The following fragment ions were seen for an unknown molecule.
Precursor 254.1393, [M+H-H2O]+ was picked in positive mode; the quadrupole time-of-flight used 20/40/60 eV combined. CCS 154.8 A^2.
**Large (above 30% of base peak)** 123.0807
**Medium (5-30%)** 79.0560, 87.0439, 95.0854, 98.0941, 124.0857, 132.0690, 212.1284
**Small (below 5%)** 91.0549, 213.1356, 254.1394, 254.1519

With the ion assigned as [M+H-H2O]+, the free molecule has mass 254.1393 + 17.0033 = 271.1426.
The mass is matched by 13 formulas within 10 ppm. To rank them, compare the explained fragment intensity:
C13H21NO5 +2.3 ppm, 85%
C7H22N5O4P +6.1 ppm, 84%
C11H18FN5O2 -6.9 ppm, 82%
C12H22N3O2P -8.8 ppm, 82%
On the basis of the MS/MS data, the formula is C13H21NO5 (+2.3 ppm; 4 rings and double bonds).
Key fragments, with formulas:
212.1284 C11H18NO3+, loss of C2H2O
123.0807 C8H11O+, loss of C5H9NO3
95.0854 C7H11+, loss of C6H9NO4
91.0549 C7H7+, loss of C6H13NO4
87.0439 C4H7O2+, loss of C9H13NO2
79.0560 C6H7+, loss of C7H13NO4
Q: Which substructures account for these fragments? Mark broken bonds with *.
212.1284 *C1(NC(=O)C2COCCO2)CCCCC1
123.0807 *C(=O)CC1(*)CCCCC1
95.0854 *CC1(*)CCCCC1
87.0439 *C1COCCO1
The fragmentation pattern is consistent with C1(CC(=O)O)(NC(=O)C2COCCO2)CCCCC1, formula C13H21NO5.
